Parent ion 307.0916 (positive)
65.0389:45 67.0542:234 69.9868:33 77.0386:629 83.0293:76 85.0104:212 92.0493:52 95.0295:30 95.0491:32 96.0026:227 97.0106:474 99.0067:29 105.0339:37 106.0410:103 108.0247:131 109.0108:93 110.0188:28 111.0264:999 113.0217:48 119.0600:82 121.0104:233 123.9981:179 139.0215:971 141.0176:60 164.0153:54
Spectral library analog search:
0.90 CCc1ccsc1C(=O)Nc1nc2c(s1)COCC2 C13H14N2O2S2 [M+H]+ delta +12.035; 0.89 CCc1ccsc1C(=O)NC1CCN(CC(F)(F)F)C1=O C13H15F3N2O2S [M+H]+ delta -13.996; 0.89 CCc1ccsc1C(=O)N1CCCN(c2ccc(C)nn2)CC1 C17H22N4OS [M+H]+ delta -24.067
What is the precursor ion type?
[M+H]+
Formula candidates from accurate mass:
C15H15FN2O2S (+1.6 ppm), C16H16FO3P (+7.2 ppm), C15H12F2N2O3 (+8.9 ppm); 60 CHNOPSFCl formulas within 10 ppm
Which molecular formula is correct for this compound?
C15H15FN2O2S
Which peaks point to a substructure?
77.0386 = phenyl
Translate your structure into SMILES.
O=C(Nc1ccc(F)c(C(=O)NC)c1)c1sccc1CC
Which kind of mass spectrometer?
Bruker timsTOF Pro 2
Energy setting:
60 eV
Collision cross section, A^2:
173.4
